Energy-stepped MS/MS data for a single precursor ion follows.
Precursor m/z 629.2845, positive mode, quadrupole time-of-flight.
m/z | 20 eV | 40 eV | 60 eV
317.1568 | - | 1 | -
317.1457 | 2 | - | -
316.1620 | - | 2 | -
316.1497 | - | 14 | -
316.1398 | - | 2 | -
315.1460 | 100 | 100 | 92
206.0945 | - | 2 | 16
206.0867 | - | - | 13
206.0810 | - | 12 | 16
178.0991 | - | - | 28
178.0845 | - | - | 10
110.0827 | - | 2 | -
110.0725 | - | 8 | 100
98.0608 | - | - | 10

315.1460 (C16H19N4O3+) dominates at low energy and 110.0725 (C5H8N3+) at high energy.
Adduct	[2M+H]+
Fragments	315.1460 C16H19N4O3+; 206.0810 C11H12NO3+; 178.0991 C9H12N3O+; 110.0725 C5H8N3+; 98.0608 C5H8NO+
Formula	C16H18N4O3
Smiles	Cn1cc(N2CC(C(=O)Nc3cccc(O)c3)CCC2=O)cn1
